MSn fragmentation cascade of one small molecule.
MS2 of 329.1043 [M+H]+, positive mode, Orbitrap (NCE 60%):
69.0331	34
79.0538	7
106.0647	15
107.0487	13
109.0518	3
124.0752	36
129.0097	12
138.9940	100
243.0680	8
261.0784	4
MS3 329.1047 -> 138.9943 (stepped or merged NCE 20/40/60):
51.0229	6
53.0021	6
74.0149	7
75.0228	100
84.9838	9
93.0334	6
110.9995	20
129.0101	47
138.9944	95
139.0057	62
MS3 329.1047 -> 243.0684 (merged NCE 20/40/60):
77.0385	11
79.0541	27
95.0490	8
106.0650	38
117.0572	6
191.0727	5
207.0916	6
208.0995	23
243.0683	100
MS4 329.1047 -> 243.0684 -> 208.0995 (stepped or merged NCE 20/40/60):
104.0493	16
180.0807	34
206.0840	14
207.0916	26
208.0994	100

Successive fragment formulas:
C18H18ClN2O2+ -(C11H14N2O)-> C7H4ClO+
C18H18ClN2O2+ -(C4H6O2)-> C14H12ClN2+ -(Cl)-> C14H12N2+
Question: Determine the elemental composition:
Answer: C18H17ClN2O2
Question: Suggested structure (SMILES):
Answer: Cc1c(NC(=O)c2cccc(Cl)c2)cccc1NC(=O)C1CC1
